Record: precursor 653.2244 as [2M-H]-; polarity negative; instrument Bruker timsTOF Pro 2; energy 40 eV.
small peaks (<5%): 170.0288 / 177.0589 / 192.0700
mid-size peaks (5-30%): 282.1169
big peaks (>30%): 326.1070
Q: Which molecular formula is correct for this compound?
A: C15H21NO5S
Q: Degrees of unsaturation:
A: 6
Q: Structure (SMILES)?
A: O=C(O)c1cccc(CNS(=O)(=O)CCC2CCOCC2)c1
Q: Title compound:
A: 3-{[2-(oxan-4-yl)ethanesulfonamido]methyl}benzoic acid
